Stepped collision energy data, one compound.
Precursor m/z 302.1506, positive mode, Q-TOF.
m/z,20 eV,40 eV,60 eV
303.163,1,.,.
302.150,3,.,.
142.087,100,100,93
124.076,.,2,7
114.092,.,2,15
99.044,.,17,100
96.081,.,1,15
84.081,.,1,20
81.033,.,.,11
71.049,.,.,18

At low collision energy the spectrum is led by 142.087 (C7H12NO2+); at high energy, 99.044 (C5H7O2+) takes over.
Precursor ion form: [M+H]+
Composition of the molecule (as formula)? C16H19N3O3
Connectivity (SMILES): Cc1ccc(-c2noc(CN3CCCC(C(=O)O)C3)n2)cc1
Identify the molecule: 1-{[3-(4-methylphenyl)-1,2,4-oxadiazol-5-yl]methyl}piperidine-3-carboxylic acid
